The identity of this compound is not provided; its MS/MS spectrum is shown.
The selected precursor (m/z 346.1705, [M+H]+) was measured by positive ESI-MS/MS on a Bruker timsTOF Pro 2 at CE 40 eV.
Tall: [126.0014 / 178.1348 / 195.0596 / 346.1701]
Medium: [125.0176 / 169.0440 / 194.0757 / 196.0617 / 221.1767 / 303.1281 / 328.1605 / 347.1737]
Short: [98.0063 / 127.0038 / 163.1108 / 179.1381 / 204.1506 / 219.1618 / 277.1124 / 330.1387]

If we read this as [M+H]+, the neutral should be 346.1705 - 1.0073 = 345.1632 Da.
Formula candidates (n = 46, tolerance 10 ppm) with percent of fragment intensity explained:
C14H24FN5O2S -0.7 ppm, 92%
C15H28N3O2PS -2.2 ppm, 91%
C17H23N5OS +2.6 ppm, 94%
C16H28ClN3OS -2.7 ppm, 89%
C14H27N5OS2 -7.2 ppm, 87%
C17H23N5OS accounts for the largest share of fragment intensity and is selected (+2.6 ppm, RDBE 9).
The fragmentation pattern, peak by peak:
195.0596 C9H11N2OS+, loss of C8H13N3
194.0757 C9H12N3S+, loss of C8H12N2O
178.1348 C10H16N3+, loss of C7H8N2OS
169.0440 C7H9N2OS+, loss of C10H15N3
126.0014 C5H4NOS+, loss of C12H20N4
Q: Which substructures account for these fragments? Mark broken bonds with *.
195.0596 *CCN(CC*)C(=O)c1csc(C)n1
126.0014 *C(=O)c1csc(C)n1
This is 4-methyl-6-[4-(2-methyl-1,3-thiazole-4-carbonyl)piperazin-1-yl]-2-(propan-2-yl)pyrimidine (C17H23N5OS): Cc1cc(N2CCN(C(=O)c3csc(C)n3)CC2)nc(C(C)C)n1
